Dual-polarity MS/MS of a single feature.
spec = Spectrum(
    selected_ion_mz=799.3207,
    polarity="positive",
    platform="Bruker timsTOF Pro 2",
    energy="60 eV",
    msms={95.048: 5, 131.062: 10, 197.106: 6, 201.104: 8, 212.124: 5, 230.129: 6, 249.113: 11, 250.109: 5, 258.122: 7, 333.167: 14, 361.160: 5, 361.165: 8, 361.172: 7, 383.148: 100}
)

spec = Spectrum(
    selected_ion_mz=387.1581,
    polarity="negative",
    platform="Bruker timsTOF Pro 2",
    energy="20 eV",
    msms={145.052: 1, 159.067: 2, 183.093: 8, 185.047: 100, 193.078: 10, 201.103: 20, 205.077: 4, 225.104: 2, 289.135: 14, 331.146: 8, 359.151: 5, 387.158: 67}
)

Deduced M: 388.1657 from 799.3207 as [2M+Na]+, 388.1654 from 387.1581 as [M-H]-.
What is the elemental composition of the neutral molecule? C21H20N6O2
Top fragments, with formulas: from the [2M+Na]+ precursor, 250.109 C14H12N5+; 197.106 C13H13N2+; 131.062 C8H7N2+; 95.048 C6H7O+
What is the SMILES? O=C(Cn1nnc(-c2ccccc2)n1)N1c2ccccc2NC(=O)C12CCCC2
